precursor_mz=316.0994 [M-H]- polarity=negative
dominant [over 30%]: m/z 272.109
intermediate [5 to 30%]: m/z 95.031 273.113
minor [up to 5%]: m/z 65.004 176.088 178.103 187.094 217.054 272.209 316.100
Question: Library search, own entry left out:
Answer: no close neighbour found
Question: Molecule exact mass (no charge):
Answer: 317.1063
Question: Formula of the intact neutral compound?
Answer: C17H16FNO4
Question: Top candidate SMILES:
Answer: CN(C(=O)c1cc(C(=O)O)co1)C(c1ccc(F)cc1)C1CC1
Question: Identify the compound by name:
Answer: 5-{[cyclopropyl(4-fluorophenyl)methyl](methyl)carbamoyl}furan-3-carboxylic acid
Question: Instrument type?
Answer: Bruker timsTOF Pro 2
Question: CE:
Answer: stepped 20/40/60 eV
Question: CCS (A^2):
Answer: 185.1
